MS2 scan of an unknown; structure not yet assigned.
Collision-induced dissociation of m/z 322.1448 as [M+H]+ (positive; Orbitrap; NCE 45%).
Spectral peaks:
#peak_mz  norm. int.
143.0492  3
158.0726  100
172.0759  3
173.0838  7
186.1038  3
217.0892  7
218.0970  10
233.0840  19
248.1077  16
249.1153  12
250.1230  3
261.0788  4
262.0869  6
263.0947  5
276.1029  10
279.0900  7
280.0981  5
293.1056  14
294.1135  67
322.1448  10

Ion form [M+H]+; neutral M computed as 322.1448 - 1.0073 = 321.1375.
We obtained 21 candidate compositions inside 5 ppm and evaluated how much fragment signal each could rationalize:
C11H21FN5O3P +2.9 ppm, 89%
C20H19NO3 +3.2 ppm, 100%
C10H17F2N7O3 +4.5 ppm, 100%
Rather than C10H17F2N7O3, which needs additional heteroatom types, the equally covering C20H19NO3 is selected (+3.2 ppm, RDBE 12).
Peak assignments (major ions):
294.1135 C18H16NO3+, loss of ethylene (C2H4)
293.1056 C18H15NO3+, loss of C2H5
248.1077 C17H14NO+, loss of C3H6O2 (methyl acetate or propionic acid)
233.0840 C16H11NO+, loss of C4H9O2
158.0726 C11H10O+, loss of C9H10NO2
Give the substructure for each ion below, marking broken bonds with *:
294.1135 *OC(=O)c1cccc(Nc2cc(OC)cc3ccccc23)c1
293.1056 *OC(=O)c1cccc(Nc2cc(OC)cc3ccccc23)c1
248.1077 *c1cccc(Nc2cc(OC)cc3ccccc23)c1
233.0840 *Oc1cc(Nc2cccc(*)c2)c2ccccc2c1
This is CDC25B-IN-1 (C20H19NO3): CCOC(=O)c1cccc(Nc2cc(OC)cc3ccccc23)c1
Exact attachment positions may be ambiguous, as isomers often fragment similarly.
